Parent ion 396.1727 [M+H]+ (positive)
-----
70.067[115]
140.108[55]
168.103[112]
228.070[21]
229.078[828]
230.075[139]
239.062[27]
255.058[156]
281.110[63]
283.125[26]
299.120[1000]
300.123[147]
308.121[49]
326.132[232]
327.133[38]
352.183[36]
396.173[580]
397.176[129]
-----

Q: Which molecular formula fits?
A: C22H22FN3O3
Q: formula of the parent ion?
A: C22H23FN3O3+
Q: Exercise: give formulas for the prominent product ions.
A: 326.132 C18H17FN3O2+; 299.120 C17H16FN2O2+; 255.058 C14H8FN2O2+; 229.078 C13H10FN2O+; 70.067 C4H8N+
Q: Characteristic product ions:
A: 70.067 = pyrrolinium (proline/pyrrolidine immonium)
Q: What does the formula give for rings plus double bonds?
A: 13
Q: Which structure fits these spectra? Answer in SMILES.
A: CC(C)C(=O)N1CCCC1C(=O)Nc1ccc2nc(-c3ccc(F)cc3)oc2c1
Q: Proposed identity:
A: N-[2-(4-fluorophenyl)-1,3-benzoxazol-6-yl]-1-(2-methylpropanoyl)pyrrolidine-2-carboxamide
Q: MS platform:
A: Bruker timsTOF Pro 2
Q: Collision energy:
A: 40 eV
Q: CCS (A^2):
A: 203.2
